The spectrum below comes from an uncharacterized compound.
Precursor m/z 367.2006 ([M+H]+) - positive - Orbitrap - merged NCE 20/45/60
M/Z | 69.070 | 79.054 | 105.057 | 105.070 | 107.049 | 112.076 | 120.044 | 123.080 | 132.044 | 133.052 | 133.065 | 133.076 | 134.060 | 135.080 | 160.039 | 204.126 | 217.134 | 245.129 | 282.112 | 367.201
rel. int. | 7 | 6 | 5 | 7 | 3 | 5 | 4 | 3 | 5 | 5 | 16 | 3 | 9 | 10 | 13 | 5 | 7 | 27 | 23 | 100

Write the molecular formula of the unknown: C22H26N2O3. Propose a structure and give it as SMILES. CCc1cccc(OCC(=O)Nc2cccc(C(=O)N3CCCCC3)c2)c1.
